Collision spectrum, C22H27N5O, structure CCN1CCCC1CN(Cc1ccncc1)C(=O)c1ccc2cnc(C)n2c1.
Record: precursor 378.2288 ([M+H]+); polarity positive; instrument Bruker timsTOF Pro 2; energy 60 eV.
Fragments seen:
m/z  Abund (%)  Ion
161.0708  3  C9H9N2O+
159.0560  10  C9H7N2O+
158.0984  3  C11H12N+
133.0763  3  C8H9N2+
131.0608  100  C8H7N2+
120.0457  4  C7H6NO+
112.1126  44  C7H14N+
107.0607  12  C6H7N2+
104.0495  9  C7H6N+
98.0972  15  C6H12N+
92.0498  10  C6H6N+
90.0345  14  C6H4N+
84.0813  29  C5H10N+
77.0375  3  C6H5+
Collision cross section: 196.5
